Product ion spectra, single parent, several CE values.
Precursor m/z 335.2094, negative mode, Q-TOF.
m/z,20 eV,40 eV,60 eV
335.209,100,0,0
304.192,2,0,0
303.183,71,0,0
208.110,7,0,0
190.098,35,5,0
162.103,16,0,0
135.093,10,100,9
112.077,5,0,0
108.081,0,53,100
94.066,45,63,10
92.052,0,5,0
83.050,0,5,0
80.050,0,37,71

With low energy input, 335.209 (C17H27N4O3-) is the prominent product ion; with high energy input, 108.081 (C7H10N-) is.
1. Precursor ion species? [M-H]-
2. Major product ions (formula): 303.183 C16H23N4O2-; 190.098 C10H12N3O-; 162.103 C9H12N3-; 135.093 C8H11N2-; 108.081 C7H10N-; 94.066 C6H8N-; 80.050 C5H6N-
3. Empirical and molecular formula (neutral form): C17H28N4O3
4. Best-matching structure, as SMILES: COC1(CO)CCCN(C(=O)NCc2c(C3CCC3)cnn2C)C1
